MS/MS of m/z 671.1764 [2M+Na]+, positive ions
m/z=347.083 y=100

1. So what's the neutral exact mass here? 324.0932
2. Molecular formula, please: C18H16N2O2S
3. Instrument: Bruker timsTOF Pro 2
4. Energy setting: 20/40/60 eV combined
5. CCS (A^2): 250.0
